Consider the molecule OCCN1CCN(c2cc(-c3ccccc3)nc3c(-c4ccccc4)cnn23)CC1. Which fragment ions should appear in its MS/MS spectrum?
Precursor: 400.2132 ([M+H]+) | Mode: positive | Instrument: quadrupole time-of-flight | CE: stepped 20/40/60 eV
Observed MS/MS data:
strong (over 30%): m/z 313.1448 [C20H17N4+] / 400.2140 [C24H26N5O+]
medium (5 to 30%): m/z 128.0506 / 143.0613 / 272.1177 [C18H14N3+] / 286.1331 / 299.1293 [C19H15N4+] / 339.1602 [C22H19N4+]
weak (up to 5%): m/z 104.0502 / 115.0874 [C5H11N2O+] / 171.0921 / 245.1071 / 246.1041 [C16H12N3+] / 270.1026 [C18H12N3+] / 271.1104 / 285.1235
Ion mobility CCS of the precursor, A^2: 205.9
